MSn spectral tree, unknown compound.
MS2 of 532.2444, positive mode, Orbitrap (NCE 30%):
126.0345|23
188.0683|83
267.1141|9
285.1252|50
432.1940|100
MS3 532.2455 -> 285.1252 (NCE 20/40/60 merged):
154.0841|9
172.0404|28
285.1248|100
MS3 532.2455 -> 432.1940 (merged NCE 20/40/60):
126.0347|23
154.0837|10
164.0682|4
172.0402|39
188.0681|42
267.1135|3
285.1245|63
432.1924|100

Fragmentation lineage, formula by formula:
C25H39N3NaO6S+ -(C3H9NaO2)-> C22H30N3O4S+
ADDUCT	[M+Na]+
FORMULA	C25H39N3O6S
NAME	Boc-Met-Leu-Phe-OH
SMILES	CSCCC(NC(=O)OC(C)(C)C)C(=O)NC(CC(C)C)C(=O)NC(Cc1ccccc1)C(=O)O
